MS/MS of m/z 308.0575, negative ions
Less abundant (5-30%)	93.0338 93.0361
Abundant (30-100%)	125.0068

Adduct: [M-H]-
Candidate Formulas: C10H9ClFN9 (-1.8 ppm), C8H18Cl2FN3O4 (-3.4 ppm), C15H13F2NO2S (+4.1 ppm), C12H20ClNO2S2 (+7.7 ppm), C9H14Cl2FN7 (-7.8 ppm); 60 CHNOPSFCl formulas within 10 ppm
Formula: C15H13F2NO2S
Smiles: C(CNC(=O)c1cccc(F)c1F)S(=O)c1ccccc1
Instrument: Bruker timsTOF Pro 2
Collision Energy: stepped 20/40/60 eV
Ccs: 167.0
